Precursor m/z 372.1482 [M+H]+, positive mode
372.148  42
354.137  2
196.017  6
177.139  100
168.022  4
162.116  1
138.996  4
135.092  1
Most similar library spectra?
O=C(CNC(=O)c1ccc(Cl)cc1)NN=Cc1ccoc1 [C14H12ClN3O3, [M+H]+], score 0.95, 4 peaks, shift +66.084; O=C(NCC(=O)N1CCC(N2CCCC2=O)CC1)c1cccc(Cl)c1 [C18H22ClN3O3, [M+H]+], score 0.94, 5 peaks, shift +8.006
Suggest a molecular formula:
C20H22ClN3O2
Precursor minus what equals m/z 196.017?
C11H16N2
Which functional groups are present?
amide, aniline nitrogen, benzene ring, aryl chloride
Structural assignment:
CC1CN(C)c2ccccc2N(C(=O)CNC(=O)c2cccc(Cl)c2)C1
MS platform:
Bruker timsTOF Pro 2
Energy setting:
20 eV
Collision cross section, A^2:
188.1
